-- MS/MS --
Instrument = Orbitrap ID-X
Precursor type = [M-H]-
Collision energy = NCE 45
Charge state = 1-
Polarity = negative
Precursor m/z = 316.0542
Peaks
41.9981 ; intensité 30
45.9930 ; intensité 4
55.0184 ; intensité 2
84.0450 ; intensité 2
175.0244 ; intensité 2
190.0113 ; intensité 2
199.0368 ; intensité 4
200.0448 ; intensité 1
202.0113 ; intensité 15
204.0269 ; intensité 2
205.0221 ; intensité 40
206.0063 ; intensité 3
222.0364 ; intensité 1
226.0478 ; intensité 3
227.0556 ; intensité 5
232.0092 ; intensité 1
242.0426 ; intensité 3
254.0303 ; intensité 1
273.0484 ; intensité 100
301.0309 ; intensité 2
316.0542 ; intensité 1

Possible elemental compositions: C15H9F2N3O3 (+0.9 ppm), C10H12F5N3OS (-2.0 ppm), C12H10F3N3O4 (-2.7 ppm), C10H10ClF2N7O (+3.6 ppm), C10H9F6N3O2 (+5.0 ppm); 35 CHNOPSFCl formulas within 5 ppm. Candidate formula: C12H10F3N3O4. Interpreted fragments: 273.0484 C11H8F3N2O3-; 227.0556 C11H8F3NO-; 45.9930 NO2-; 41.9981 CNO-. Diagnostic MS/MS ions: 41.9981 = cyanate. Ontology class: Azolidines / Imidazolidines. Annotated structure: c1(N2C(=O)NC(C)(C)C2=O)ccc([N+](=O)[O-])c(C(F)(F)F)c1. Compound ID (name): nilutamide.
